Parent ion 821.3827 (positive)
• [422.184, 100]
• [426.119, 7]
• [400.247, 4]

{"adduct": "[2M+Na]+", "neutral_mass": "399.1958", "formula": "C22H26FN3O3", "rdbe": "11", "instrument": "Bruker timsTOF Pro 2", "collision_energy": "40 eV", "ccs": "277.2"}
